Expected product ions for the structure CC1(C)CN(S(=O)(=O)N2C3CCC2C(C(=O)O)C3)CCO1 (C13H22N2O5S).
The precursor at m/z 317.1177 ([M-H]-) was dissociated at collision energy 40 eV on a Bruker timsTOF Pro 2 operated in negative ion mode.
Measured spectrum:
ProductMz | RA % | assignment
--- | --- | ---
104.989 | 7 | C2H3NO2S-
159.036 | 8 | C6H9NO2S-
160.044 | 10 | C6H10NO2S-
193.065 | 16 | C6H13N2O3S-
201.070 | 9 | C8H13N2O2S-
219.082 | 100 | C8H15N2O3S-
273.128 | 23 | C12H21N2O3S-
317.119 | 29 | C13H21N2O5S-
CCS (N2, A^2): 169.1
